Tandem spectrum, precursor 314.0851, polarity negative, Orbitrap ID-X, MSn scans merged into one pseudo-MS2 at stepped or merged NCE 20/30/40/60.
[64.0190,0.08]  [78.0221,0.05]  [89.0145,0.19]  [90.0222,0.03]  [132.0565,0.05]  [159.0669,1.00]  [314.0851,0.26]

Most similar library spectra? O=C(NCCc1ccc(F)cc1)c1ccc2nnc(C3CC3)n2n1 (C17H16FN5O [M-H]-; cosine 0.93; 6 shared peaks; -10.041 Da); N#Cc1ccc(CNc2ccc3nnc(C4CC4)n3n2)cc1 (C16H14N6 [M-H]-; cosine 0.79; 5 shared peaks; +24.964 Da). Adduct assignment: [M-H]-. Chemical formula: C15H11F2N5O. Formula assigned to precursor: C15H10F2N5O-. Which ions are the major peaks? 159.0669 C8H7N4-. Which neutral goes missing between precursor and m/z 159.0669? C7H3F2NO. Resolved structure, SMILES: O=C(Nc1ccc(F)c(F)c1)c1ccc2nnc(C3CC3)n2n1. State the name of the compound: 3-cyclopropyl-N-(3,4-difluorophenyl)-[1,2,4]triazolo[4,3-b]pyridazine-6-carboxamide.
